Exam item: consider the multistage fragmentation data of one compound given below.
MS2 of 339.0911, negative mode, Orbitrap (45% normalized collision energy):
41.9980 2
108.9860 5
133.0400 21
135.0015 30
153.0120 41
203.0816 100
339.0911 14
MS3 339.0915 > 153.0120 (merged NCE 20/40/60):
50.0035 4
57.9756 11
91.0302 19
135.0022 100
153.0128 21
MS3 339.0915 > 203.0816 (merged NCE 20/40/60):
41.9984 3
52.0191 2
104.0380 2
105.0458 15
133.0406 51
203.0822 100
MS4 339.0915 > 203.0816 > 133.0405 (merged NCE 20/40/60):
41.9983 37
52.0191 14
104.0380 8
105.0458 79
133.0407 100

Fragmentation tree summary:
C17H15N4O2S- -(C6H4N2S)-> C11H11N2O2- -(C4H6O)-> C7H5N2O-
What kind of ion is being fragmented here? [M-H]-. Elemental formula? C17H16N4O2S. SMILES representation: c1cc(NC(=O)CCC)ccc1NC(=O)c1ccc2nsnc2c1. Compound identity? N-[4-(butanoylamino)phenyl]-2,1,3-benzothiadiazole-5-carboxamide.
